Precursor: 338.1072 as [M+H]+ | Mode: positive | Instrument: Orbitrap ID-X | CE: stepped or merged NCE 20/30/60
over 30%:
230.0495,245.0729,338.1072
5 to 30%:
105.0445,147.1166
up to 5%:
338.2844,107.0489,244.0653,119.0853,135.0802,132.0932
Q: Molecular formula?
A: C17H15N5OS
Q: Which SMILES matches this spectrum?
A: CCC(Oc1ccccc1)c1nn2c(-c3cccnc3)nnc2s1
Q: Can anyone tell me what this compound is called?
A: 6-(1-phenoxypropyl)-3-(pyridin-3-yl)[1,2,4]triazolo[3,4-b][1,3,4]thiadiazole
